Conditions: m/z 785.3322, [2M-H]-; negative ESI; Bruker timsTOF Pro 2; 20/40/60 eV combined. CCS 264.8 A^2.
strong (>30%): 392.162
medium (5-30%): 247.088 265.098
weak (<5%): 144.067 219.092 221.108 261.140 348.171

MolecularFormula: C22H23N3O4. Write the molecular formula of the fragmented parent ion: C44H45N6O8-. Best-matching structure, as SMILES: N1(C(=O)CCc2nc3ccccc3n2-c2ccccc2)CCOC(CC(=O)O)C1.
